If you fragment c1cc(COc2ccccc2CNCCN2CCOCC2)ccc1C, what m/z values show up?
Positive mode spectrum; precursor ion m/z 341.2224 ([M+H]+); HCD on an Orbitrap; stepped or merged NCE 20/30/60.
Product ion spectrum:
105.069 (int. 1.00), 211.112 (int. 0.21), 114.091 (int. 0.21)
341.222 (int. 0.18), 143.118 (int. 0.05), 254.154 (int. 0.04)
131.118 (int. 0.03), 79.054 (int. 0.03), 235.180 (int. 0.02)
